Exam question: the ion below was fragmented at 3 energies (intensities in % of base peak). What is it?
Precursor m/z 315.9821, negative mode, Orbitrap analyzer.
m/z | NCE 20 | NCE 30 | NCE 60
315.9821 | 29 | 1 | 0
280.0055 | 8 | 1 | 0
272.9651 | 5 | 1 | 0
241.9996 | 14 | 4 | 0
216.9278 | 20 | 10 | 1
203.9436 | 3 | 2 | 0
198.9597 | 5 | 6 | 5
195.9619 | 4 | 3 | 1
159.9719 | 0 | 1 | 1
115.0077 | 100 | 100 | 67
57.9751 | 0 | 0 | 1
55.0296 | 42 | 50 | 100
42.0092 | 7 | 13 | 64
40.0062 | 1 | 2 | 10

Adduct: [M-H]-
Formula: C10H9Cl2N5OS
Smiles: Cn1nnnc1SCC(=O)Nc1ccc(Cl)cc1Cl
